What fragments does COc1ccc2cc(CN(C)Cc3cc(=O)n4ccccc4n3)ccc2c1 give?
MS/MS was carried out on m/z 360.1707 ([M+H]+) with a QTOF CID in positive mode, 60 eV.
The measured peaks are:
mz_array = [115.0549,127.0549,128.0626,141.0701,156.0578,171.0810]
intensity_array = [2,3,78,4,18,100]
Ion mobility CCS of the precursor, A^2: 185.8
